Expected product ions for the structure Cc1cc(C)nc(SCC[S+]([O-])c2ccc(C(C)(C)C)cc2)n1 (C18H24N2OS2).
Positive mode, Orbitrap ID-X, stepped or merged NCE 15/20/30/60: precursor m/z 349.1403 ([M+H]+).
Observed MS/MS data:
108.081 25
125.071 6
141.048 5 C6H9N2S+
165.048 5 C8H9N2S+
167.064 100 C8H11N2S+
331.130 10 C18H23N2S2+
349.140 32 C18H25N2OS2+
